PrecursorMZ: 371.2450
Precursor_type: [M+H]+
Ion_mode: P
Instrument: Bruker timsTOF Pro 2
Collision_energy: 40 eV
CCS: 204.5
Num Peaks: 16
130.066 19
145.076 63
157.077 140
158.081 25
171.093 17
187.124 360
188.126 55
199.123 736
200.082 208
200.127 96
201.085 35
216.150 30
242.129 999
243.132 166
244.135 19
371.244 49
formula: C21H30N4O2
smiles: CC(C)c1nn(-c2ccccc2)cc1CNC(=O)NC1CCOC(C)(C)C1
